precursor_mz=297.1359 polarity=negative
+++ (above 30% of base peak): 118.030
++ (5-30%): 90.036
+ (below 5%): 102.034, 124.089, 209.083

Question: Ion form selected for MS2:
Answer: [M-H]-
Question: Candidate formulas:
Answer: C16H18N4O2 (+0.7 ppm), C15H23ClN2O2 (-5.5 ppm), C11H24FN2O4P (-8.7 ppm); 29 CHNOPSFCl formulas within 10 ppm
Question: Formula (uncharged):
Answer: C16H18N4O2
Question: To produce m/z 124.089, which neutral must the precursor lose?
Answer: C10H7NO2
Question: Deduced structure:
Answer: CC(Oc1ccc(C#N)cc1)C(=O)Nc1cc(C(C)C)n[nH]1
Question: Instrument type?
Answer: Bruker timsTOF Pro 2
Question: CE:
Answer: 60 eV
Question: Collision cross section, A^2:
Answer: 178.1
